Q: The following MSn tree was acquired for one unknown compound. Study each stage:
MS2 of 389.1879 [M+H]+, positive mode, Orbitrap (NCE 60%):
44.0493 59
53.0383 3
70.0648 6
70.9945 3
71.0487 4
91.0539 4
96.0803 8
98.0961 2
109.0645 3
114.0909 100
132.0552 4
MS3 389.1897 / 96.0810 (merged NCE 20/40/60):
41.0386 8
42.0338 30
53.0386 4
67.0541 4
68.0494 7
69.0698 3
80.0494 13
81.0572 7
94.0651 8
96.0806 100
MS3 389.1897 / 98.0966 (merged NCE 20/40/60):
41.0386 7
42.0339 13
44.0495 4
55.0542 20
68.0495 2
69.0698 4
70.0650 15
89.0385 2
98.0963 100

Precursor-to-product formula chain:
C21H29N2O3S+, minus C15H19NO3S gives C6H10N+
C21H29N2O3S+, minus C15H17NO3S gives C6H12N+
{"formula": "C21H28N2O3S", "smiles": "c1ccc(C(CCN2CCC(O)CC2)NS(=O)(=O)c2ccc(C)cc2)cc1"}
